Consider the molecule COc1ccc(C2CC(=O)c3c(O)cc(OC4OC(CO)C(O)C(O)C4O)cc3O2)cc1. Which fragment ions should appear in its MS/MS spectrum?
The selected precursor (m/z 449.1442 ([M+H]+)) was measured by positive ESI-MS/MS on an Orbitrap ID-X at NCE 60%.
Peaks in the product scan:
171.028 15, 161.060 50, 153.018 100, 133.064 18
